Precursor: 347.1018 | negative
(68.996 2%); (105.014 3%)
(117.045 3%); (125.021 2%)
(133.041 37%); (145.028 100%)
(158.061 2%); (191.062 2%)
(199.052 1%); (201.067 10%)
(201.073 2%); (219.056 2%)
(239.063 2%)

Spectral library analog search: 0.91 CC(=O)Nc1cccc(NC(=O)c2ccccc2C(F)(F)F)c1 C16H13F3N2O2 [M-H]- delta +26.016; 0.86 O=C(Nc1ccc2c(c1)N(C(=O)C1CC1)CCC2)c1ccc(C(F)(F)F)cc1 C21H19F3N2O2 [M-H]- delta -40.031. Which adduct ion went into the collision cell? [M-H]-. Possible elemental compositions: C14H21ClN2O6 (+0.8 ppm), C18H15F3N2O2 (+1.5 ppm), C11H23F2N2O4PS (+1.9 ppm), C14H11F3N8 (+9.2 ppm); 99 CHNOPSFCl formulas within 10 ppm. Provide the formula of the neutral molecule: C18H15F3N2O2. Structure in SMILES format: N(C(=O)C1CC1)c1cccc(NC(=O)c2ccccc2C(F)(F)F)c1. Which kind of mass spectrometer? Bruker timsTOF Pro 2. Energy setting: 60 eV. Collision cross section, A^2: 181.0.
